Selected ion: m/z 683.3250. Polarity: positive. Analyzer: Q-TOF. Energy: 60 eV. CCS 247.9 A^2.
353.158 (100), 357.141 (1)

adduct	[2M+Na]+
formula	C17H22N4O3
fragments	353.158 C17H22N4NaO3+
